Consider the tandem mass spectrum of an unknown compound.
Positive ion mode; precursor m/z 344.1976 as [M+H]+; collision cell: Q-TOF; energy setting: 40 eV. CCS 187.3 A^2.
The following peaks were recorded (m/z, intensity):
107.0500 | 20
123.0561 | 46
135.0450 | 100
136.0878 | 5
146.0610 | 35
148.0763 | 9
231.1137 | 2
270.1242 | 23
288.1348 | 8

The [M+H]+ assignment implies a neutral mass of 344.1976 - 1.0073 = 343.1903 Da.
At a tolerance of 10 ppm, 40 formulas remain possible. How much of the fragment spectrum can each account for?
C19H25N3O3 +2.1 ppm, 100%
C13H26N7O2P +5.1 ppm, 100%
C12H22FN9O2 +6.6 ppm, 100%
C17H24F3N3O +9.3 ppm, 100%
C15H21N9O +10.0 ppm, 100%
Product-ion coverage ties C19H25N3O3 with C15H21N9O; formula assigned as C19H25N3O3 (+2.1 ppm, RDBE 9).
Working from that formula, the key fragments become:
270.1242 C15H16N3O2+, loss of C4H10O
146.0610 C9H8NO+, loss of C10H18N2O2
135.0450 C8H7O2+, loss of C11H19N3O
123.0561 C6H7N2O+, loss of C13H19NO2
107.0500 C7H7O+, loss of C12H19N3O2
It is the C19H25N3O3 compound drawn as CCc1c(C(=O)N(C)Cc2ccc(C(=O)O)cc2)cnn1C(C)(C)C.
